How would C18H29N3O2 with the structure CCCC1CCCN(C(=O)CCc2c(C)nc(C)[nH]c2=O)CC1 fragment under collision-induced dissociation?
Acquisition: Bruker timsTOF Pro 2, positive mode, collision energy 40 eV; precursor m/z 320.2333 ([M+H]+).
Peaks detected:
{(179.0820, 1.00)[C9H11N2O2+]  (151.0871, 0.95)[C8H11N2O+]  (137.0713, 0.44)[C7H9N2O+]  (142.1595, 0.23)[C9H20N+]  (96.0449, 0.13)[C5H6NO+]  (110.0606, 0.06)[C6H8NO+]}
